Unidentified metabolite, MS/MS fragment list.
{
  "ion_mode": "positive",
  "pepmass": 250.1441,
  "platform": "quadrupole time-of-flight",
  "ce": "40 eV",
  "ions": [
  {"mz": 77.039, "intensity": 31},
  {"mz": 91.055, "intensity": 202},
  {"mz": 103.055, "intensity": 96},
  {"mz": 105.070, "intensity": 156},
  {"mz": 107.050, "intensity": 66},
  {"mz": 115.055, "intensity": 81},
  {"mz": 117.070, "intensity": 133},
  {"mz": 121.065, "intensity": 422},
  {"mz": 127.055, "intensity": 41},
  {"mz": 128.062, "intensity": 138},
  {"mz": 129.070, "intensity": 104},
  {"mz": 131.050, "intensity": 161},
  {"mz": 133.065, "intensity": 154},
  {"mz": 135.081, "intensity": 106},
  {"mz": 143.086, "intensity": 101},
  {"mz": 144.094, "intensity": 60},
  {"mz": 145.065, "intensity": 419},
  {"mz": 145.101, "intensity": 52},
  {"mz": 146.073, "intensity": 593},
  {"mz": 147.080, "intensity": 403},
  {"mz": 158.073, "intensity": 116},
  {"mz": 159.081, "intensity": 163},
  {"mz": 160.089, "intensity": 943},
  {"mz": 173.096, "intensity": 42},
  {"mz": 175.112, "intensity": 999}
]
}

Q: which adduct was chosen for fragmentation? [M+H]+. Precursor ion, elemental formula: C14H20NO3+. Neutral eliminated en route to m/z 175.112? C2H5NO2. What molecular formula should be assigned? C14H19NO3. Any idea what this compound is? 2-hydroxy-N-[(6-methoxy-1,2,3,4-tetrahydronaphthalen-1-yl)methyl]acetamide. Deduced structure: COc1ccc2c(c1)CCCC2CNC(=O)CO.
